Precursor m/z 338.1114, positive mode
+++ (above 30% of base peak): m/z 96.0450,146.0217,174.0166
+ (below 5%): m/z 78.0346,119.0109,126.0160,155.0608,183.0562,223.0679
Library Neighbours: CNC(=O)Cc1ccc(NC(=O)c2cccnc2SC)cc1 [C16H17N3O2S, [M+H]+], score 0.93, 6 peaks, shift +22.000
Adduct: [M+H]+
Candidate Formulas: C16H14F3N3O2 (+0.9 ppm), C12H24N3O2PS2 (-1.9 ppm), C9H17FN7O4P (-6.7 ppm); 73 CHNOPSFCl formulas within 10 ppm
Formula: C16H14F3N3O2
Fragments: 174.0166 C7H3F3NO+, 146.0217 C6H3F3N+
Rdbe: 10
Smiles: c1(C(=O)N2CCC(Oc3ccncc3)C2)ccncc1C(F)(F)F
Name: 4-[(3R)-3-(pyridin-4-yloxy)pyrrolidine-1-carbonyl]-3-(trifluoromethyl)pyridine
Instrument: Bruker timsTOF Pro 2
Collision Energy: 40 eV
Ccs: 175.1
